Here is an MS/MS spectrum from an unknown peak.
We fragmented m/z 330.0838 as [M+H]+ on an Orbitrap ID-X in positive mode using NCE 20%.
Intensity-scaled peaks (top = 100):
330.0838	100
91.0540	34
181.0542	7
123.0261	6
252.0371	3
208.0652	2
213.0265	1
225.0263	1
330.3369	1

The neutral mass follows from [M+H]+ as 330.0838 - 1.0073 = 329.0765 Da.
Candidates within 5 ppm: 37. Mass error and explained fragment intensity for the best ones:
C15H15N5S2 -1.1 ppm, 100%
C9H14F3N5O3S -1.3 ppm, 100%
C16H21Cl2NS -2.0 ppm, 100%
Coverage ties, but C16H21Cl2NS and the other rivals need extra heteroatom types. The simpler C15H15N5S2 is right (-1.1 ppm; RDBE 11).
Major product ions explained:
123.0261 C7H7S+, loss of C8H9N5S
91.0540 C7H7+, loss of C8H9N5S2; benzyl/tropylium
Substructures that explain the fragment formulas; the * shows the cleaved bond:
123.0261 *SCc1ccccc1
91.0540 *Cc1ccccc1
The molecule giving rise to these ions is CSc1nc(C)cc(-n2cnc(SCc3ccccc3)n2)n1 (C15H15N5S2).
